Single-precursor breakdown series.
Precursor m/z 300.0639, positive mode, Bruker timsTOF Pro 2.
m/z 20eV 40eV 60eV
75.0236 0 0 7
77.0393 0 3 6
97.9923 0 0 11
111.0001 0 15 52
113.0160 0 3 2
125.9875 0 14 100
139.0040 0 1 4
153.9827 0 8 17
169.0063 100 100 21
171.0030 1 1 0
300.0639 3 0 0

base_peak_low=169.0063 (C8H6ClO2+); base_peak_high=125.9875 (C6H3ClO+)
Which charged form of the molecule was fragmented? [M+H]+
Give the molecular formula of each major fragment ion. 169.0063 C8H6ClO2+, 153.9827 C7H3ClO2+, 125.9875 C6H3ClO+, 111.0001 C6H4Cl+, 97.9923 C5H3Cl+
State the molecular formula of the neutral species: C13H14ClNO5
Enter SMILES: C1CN(C(=O)c2cc(Cl)ccc2OC)CC(C(=O)O)O1
Best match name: 4-(5-chloro-2-methoxybenzoyl)morpholine-2-carboxylic acid
